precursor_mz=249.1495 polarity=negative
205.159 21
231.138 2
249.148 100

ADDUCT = [M-H]-
NEUTRAL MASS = 250.1569
FORMULA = C15H22O3
FRAGMENTS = 205.159 C14H21O-
GROUPS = carboxylic acid; alcohol
SMILES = C=C(C(=O)O)C1CCC2(C)CCCC(=C)C2C1O
INSTRUMENT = Orbitrap ID-X
COLLISION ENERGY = NCE 20
